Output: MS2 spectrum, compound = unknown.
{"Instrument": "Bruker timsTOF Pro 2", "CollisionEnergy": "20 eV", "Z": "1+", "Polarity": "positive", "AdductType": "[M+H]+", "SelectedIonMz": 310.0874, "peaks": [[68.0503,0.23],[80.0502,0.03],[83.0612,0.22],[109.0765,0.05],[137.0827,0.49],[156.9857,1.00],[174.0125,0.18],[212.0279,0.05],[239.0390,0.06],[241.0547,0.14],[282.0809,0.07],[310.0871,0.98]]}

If [M+H]+ is correct, the neutral compound is 310.0874 - 1.0073 = 309.0801 Da.
Taking C13H13ClFN5O from the 54 candidates at 10 ppm (+2.8 ppm error, RDBE 9).
With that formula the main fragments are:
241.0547 C11H11ClFN2O+, loss of C2H3N3
239.0390 C11H9ClFN2O+, loss of C2H5N3
212.0279 C10H8ClFNO+, loss of C3H6N4
174.0125 C7H6ClFNO+, loss of C6H8N4
156.9857 C7H3ClFO+, loss of C6H11N5
137.0827 C6H9N4+, loss of C7H5ClFNO
83.0612 C4H7N2+, loss of C9H7ClFN3O
68.0503 C4H6N+, loss of C9H8ClFN4O
Structure: O=C(NC1CNCC1n1ccnn1)c1ccc(F)cc1Cl (C13H13ClFN5O).
